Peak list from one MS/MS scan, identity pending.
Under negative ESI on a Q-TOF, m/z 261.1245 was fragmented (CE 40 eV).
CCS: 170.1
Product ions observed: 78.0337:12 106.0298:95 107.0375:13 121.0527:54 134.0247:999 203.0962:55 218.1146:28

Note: [M-H]- assumed; M = 261.1245 + 1.0073 = 262.1318 Da.
Note: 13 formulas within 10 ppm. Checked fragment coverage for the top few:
C14H18N2O3 +0.1 ppm, 98%
C7H18N8OS -2.5 ppm, 98%
C9H19ClN6O +3.4 ppm, 86%
Tie-break: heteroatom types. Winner C14H18N2O3 (+0.1 ppm, RDBE 7); runner-up C7H18N8OS needs more element kinds.
The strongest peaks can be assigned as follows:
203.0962 C12H13NO2-, loss of C2H4NO
134.0247 C7H4NO2-, loss of C7H13NO
121.0527 C7H7NO-, loss of C7H10NO2
106.0298 C6H4NO-, loss of C8H13NO2
Fragment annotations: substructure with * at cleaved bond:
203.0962 *Oc1ccc(NC(=O)C2CCCC2)cc1
134.0247 *Oc1ccc(NC(*)=O)cc1
121.0527 *COc1ccc(N*)cc1
106.0298 *Nc1ccc(O*)cc1
Spectrum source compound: NC(=O)COc1ccc(NC(=O)C2CCCC2)cc1, C14H18N2O3.
